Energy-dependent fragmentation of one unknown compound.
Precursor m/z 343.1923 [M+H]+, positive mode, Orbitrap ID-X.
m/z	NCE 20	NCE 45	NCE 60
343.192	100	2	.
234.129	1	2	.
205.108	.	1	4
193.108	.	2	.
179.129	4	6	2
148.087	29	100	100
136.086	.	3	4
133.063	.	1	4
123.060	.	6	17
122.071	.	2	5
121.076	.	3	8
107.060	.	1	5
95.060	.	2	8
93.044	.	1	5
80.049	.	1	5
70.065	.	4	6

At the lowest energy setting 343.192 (C19H24FN4O+) is the base peak; at the highest, 148.087 (C8H10N3+) is.
fragments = 148.087 C8H10N3+; 123.060 C8H8F+
formula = C19H23FN4O
smiles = Cc1ccc(N2CC(N(C)C(=O)CCc3ccc(F)c(C)c3)C2)nn1
